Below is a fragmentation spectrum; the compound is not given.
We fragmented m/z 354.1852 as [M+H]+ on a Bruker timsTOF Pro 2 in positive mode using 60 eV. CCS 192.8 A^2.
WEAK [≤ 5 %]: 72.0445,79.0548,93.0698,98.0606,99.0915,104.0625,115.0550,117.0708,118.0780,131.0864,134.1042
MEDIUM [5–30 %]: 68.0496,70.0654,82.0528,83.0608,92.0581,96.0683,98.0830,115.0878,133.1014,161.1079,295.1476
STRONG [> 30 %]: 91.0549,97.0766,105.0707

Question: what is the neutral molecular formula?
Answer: C17H27N3O3S
Question: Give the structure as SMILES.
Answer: CCC(C)c1ccc(S(=O)(=O)N2CCN(CCC(N)=O)CC2)cc1
Question: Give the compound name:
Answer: 3-{4-[4-(butan-2-yl)benzenesulfonyl]piperazin-1-yl}propanamide
